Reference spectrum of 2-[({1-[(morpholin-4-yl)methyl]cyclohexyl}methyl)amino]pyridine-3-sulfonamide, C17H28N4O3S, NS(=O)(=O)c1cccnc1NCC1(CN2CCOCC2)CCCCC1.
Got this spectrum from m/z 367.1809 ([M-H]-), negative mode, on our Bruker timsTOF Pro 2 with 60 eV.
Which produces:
77.9653 5 NO2S-
78.9732 3 HNO2S-
79.9813 47 H2NO2S-
91.0305 25 C5H3N2-
93.0457 5 C5H5N2-
96.9986 16
105.0455 9 C6H5N2-
106.0429 2
107.0485 100 C7H7O-
118.0404 16
124.9939 11
157.0084 2 C5H5N2O2S-
169.0071 29 C6H5N2O2S-
266.0971 13 C12H16N3O2S-
268.1114 4 C12H18N3O2S-
367.1808 27 C17H27N4O3S-
